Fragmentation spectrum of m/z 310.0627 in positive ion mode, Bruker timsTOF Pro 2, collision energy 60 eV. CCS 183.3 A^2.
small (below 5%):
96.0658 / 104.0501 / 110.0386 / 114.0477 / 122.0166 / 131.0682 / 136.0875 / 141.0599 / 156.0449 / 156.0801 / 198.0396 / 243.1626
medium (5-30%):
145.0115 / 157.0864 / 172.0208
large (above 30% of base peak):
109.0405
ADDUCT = [M+H-NH3]+
NEUTRAL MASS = 326.0837
FORMULA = C16H14N4O2S
NAME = N-(3-carbamoyl-5-phenylthiophen-2-yl)-1-methyl-1H-pyrazole-5-carboxamide
SMILES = Cn1nccc1C(=O)Nc1sc(-c2ccccc2)cc1C(N)=O
